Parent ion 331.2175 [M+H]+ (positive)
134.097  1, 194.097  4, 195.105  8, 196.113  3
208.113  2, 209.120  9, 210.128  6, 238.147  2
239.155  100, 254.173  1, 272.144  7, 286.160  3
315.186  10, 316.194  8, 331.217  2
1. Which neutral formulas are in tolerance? C23H26N2 (+1.9 ppm), C15H27F5N2 (+2.4 ppm), C13H24F2N8 (+3.1 ppm), C15H30N4O2S (+3.9 ppm); 8 CHNOPSFCl formulas within 5 ppm
2. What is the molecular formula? C23H26N2
3. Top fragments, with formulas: 315.186 C22H23N2+, 239.155 C16H19N2+, 209.120 C15H15N+
4. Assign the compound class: Benzenoids > Triphenyl compounds
5. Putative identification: Leucomalachite green
6. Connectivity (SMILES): CN(C)c1ccc(C(c2ccccc2)c2ccc(N(C)C)cc2)cc1
7. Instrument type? Orbitrap ID-X
8. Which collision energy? NCE 45%
